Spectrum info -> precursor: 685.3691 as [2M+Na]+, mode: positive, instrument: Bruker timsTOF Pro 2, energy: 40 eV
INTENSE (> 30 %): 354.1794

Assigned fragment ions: 354.1794 C18H25N3NaO3+
Interpret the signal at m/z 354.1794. C18H25N3NaO3+
What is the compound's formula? C18H25N3O3
Which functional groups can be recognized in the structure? methoxy; urea; benzene ring
Which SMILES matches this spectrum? COc1ccc(C)cc1C(C)NC(=O)NCc1cc(C(C)C)no1
